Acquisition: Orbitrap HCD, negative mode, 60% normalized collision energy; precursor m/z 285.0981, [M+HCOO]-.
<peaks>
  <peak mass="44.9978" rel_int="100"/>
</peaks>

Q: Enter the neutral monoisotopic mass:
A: 240.0998
Q: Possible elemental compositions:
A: C12H16O5 (+0.5 ppm), C13H20S2 (-3.1 ppm), C7H17ClN4O3 (+4.1 ppm); 7 CHNOPSFCl formulas within 5 ppm
Q: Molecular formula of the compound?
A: C12H16O5
Q: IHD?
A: 5
Q: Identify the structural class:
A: Carbonyl compounds
Q: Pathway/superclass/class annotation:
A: Terpenoids; Meroterpenoids
Q: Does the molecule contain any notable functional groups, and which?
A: ketone; alcohol; epoxide
Q: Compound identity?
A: Acremine I
Q: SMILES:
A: CC(C)(O)C1OC1C1=CC(=O)C2(C)OC2C1O
Q: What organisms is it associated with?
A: Acremonium byssoides
